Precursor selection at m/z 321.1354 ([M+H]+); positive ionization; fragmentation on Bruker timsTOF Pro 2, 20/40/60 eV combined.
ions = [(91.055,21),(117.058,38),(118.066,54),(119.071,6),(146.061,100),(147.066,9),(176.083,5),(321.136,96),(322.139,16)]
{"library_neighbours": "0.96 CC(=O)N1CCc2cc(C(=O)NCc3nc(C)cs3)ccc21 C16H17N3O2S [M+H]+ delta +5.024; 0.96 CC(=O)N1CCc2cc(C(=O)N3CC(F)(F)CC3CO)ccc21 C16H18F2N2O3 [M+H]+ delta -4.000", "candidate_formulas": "C18H16N4O2 (+2.5 ppm), C14H24O6S (-3.9 ppm), C16H26Cl2O2 (-8.9 ppm); 50 CHNOPSFCl formulas within 10 ppm", "formula": "C18H16N4O2", "fragments": "176.083 C9H10N3O+; 146.061 C9H8NO+; 118.066 C8H8N+; 117.058 C8H7N+", "smiles": "Cn1cnc(-c2ccc(OC(=O)c3cccnc3C3CC3)cc2)n1"}
